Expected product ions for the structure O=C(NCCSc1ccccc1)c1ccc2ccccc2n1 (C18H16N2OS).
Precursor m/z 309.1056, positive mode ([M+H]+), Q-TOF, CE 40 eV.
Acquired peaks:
DOMINANT, > 30 %: 137.0427 [C8H9S+],135.0270 [C8H7S+],128.0500 [C9H6N+],109.0111 [C6H5S+]
INTERMEDIATE, 5–30 %: 199.0874 [C12H11N2O+],155.0613 [C10H7N2+],104.0620,103.0546
MINOR, ≤ 5 %: 91.0544
Ion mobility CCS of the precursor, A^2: 170.7
